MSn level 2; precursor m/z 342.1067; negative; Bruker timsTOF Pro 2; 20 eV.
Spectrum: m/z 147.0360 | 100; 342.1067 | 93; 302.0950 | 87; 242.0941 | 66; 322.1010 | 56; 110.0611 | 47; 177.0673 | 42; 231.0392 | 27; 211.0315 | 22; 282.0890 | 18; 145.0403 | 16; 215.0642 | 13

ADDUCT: [M-H]-
NEUTRAL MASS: 343.1144
CANDIDATE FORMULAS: C15H16F3N3O3 (-1.2 ppm), C23H18ClN (+3.5 ppm), C21H14FN3O (+5.5 ppm); 72 CHNOPSFCl formulas within 10 ppm
FORMULA: C15H16F3N3O3
FRAGMENTS: 322.1010 C15H14F2N3O3-; 302.0950 C15H13FN3O3-; 282.0890 C15H12N3O3-; 231.0392 C9H6F3N2O2-; 110.0611 C6H8NO-
SMILES: CCc1nc(C)c(C(=O)NCc2cccnc2OCC(F)(F)F)o1
NAME: 2-ethyl-4-methyl-N-{[2-(2,2,2-trifluoroethoxy)pyridin-3-yl]methyl}-1,3-oxazole-5-carboxamide
